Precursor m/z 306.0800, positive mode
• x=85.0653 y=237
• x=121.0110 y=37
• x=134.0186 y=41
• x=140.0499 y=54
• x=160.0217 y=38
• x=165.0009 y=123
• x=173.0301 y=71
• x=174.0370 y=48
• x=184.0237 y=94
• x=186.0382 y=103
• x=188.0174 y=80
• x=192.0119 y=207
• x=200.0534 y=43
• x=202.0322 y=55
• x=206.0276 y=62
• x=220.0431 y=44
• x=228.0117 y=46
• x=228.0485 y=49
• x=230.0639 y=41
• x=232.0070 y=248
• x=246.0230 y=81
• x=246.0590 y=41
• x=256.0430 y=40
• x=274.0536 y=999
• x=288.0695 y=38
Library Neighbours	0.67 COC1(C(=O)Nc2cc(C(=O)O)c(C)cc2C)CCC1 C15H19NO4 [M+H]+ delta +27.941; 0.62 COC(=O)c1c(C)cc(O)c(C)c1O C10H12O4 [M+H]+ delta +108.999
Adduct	[M+H]+
Candidate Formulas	C15H15NO4S (+1.8 ppm), C10H15F4NO3S (+6.1 ppm), C16H16FNS2 (+6.2 ppm); 52 CHNOPSFCl formulas within 10 ppm
Formula	C15H15NO4S
Neutral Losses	CH4O (methanol) to 274.0536
Groups	carboxylic acid; amide; methoxy; benzene ring; thiophene
Smiles	COC1(C(=O)Nc2ccc3sc(C(=O)O)cc3c2)CCC1
Name	5-(1-methoxycyclobutaneamido)-1-benzothiophene-2-carboxylic acid
Instrument	Bruker timsTOF Pro 2
Collision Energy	stepped 20/40/60 eV
Ccs	172.9
